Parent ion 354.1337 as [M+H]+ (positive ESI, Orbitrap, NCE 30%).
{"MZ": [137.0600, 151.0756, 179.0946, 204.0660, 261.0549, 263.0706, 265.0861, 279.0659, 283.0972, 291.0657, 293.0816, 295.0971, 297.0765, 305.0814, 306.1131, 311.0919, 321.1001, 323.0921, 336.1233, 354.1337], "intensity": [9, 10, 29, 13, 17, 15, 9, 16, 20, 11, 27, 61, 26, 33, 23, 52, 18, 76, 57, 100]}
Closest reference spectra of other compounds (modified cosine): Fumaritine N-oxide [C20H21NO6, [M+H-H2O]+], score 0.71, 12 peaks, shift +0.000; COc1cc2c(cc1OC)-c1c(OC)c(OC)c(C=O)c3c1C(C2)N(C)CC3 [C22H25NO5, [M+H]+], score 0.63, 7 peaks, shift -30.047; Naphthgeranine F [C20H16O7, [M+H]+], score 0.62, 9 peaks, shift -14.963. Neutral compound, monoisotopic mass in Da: 353.1263. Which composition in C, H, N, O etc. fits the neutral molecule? C20H19NO5. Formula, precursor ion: C20H20NO5+. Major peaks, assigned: 336.1233 C20H18NO4+, 323.0921 C19H15O5+, 311.0919 C18H15O5+, 305.0814 C19H13O4+, 297.0765 C17H13O5+, 295.0971 C18H15O4+, 293.0816 C18H13O4+, 179.0946 C10H13NO2+. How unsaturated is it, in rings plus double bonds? 12. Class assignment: Benzenoids > Indanes > Indanones. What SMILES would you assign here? COc1cc2c(cc1O)C1(Cc3ccc4c(c3C1=O)OCO4)N(C)CC2. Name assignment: Parfumine. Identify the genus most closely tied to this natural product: Fumaria.
